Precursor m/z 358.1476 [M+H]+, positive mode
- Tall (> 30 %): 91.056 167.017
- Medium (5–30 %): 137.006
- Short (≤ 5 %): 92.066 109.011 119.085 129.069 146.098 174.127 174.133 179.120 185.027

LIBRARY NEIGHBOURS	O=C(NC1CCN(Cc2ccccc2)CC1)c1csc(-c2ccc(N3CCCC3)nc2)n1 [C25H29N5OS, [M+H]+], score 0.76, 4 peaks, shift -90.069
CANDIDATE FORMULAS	C20H23NO3S (+1.3 ppm), C13H26ClFN3O3P (+5.3 ppm), C17H27NO3S2 (-8.2 ppm), C16H25ClN3O2P (+8.5 ppm); 68 CHNOPSFCl formulas within 10 ppm
FORMULA	C20H23NO3S
NAME	N-benzyl-N-{[1-(hydroxymethyl)cyclopropyl]methyl}-4H,6H,7H-thieno[3,2-c]pyran-2-carboxamide
SMILES	O=C(c1cc2c(s1)CCOC2)N(Cc1ccccc1)CC1(CO)CC1
INSTRUMENT	Bruker timsTOF Pro 2
COLLISION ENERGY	40 eV
CCS	191.9
